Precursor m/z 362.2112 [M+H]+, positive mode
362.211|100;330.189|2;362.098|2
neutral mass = 361.2042
candidate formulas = C14H25F2N7O2 (+0.4 ppm), C24H27NO2 (-0.7 ppm), C11H26F3N7O3 (-2.8 ppm), C19H30F3NS (-3.3 ppm); 18 CHNOPSFCl formulas within 5 ppm
formula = C24H27NO2
instrument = Orbitrap ID-X
collision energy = NCE 20
